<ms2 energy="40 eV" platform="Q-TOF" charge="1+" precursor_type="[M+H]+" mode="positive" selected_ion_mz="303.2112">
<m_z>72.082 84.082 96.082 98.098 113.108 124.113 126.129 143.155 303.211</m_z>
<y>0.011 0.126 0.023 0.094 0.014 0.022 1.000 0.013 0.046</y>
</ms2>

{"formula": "C15H30N2O2S", "fragments": "126.129 C8H16N+, 98.098 C6H12N+, 84.082 C5H10N+", "rdbe": "2", "smiles": "CCCN1CCC(NS(=O)(=O)CC2CCCCC2)CC1", "name": "1-cyclohexyl-N-(1-propylpiperidin-4-yl)methanesulfonamide"}
